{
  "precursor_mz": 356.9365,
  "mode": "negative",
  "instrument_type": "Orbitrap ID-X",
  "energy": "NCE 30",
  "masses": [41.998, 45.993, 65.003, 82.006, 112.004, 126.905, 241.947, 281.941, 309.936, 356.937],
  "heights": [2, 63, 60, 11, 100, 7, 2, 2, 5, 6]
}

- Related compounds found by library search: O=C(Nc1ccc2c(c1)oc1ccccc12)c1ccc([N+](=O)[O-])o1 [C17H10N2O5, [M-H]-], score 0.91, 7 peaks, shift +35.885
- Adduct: [M-H]-
- Molecular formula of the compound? C11H7IN2O4
- Marker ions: 126.905 = iodide, 41.998 = cyanate
- Assigned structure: O=C(Nc1ccc(I)cc1)c1ccc([N+](=O)[O-])o1
